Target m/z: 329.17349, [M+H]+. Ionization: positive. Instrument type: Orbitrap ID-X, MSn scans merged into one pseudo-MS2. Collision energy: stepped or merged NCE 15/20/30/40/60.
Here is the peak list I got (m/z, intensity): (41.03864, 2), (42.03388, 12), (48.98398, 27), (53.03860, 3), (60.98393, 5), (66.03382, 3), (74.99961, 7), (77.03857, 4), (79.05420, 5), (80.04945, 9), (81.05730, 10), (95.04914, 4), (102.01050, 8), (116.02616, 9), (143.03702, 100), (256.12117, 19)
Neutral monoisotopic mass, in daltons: 328.1666. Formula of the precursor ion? C15H26ClN4O2+. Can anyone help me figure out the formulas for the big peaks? 256.12117 C12H19ClN3O+, 143.03702 C6H8ClN2+, 81.05730 C5H7N+, 80.04945 C5H6N+, 42.03388 C2H4N+. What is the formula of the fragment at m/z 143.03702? C6H8ClN2+. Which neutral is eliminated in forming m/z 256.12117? C3H7NO. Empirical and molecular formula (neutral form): C15H25ClN4O2. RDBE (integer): 5. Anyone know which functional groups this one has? amide, pyrazole, aryl chloride. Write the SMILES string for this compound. n1(CC(=O)NC(CC(C)C)C(=O)N(C)C)nc(C)c(Cl)c1C.
